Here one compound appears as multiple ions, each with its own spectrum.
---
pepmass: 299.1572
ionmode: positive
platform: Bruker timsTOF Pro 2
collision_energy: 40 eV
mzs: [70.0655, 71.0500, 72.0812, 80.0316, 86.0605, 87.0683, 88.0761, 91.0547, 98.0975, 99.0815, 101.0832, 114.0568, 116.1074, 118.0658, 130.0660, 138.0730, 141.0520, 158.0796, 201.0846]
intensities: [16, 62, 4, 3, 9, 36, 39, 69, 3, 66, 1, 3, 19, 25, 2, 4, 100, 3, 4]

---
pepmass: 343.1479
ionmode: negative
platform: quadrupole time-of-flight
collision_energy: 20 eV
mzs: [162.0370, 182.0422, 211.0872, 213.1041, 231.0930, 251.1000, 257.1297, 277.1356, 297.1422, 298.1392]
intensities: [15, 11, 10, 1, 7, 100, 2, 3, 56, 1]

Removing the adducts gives 298.1499 from 299.1572 as [M+H]+; 298.1497 from 343.1479 as [M+HCOO]-.
Q: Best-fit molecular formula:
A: C15H20F2N2O2
Q: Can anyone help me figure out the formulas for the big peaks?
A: from the [M+H]+ precursor, 141.0520 C8H7F2+, 99.0815 C6H11O+, 91.0547 C7H7+, 88.0761 C4H10NO+, 71.0500 C4H7O+
Q: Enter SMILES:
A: CCOC1(C)CC1NC(=O)NC(c1ccccc1)C(F)F
